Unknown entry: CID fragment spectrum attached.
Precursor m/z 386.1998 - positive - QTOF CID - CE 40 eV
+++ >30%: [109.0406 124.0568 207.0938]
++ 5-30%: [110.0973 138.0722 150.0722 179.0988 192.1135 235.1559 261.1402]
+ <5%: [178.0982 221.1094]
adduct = [M+H]+
neutral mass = 385.1914
precursor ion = C20H25FN5O2+
fragments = 261.1402 C15H18FN2O+, 235.1559 C12H19N4O+, 207.0938 C11H12FN2O+, 192.1135 C10H14N3O+, 179.0988 C10H12FN2+, 138.0722 C8H9FN+, 124.0568 C7H7FN+, 110.0973 C7H12N+
formula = C20H24FN5O2
rdbe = 11
smiles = Cn1cc(C(=O)NC2CCN(C3CCN(c4ccccc4F)C3=O)CC2)cn1
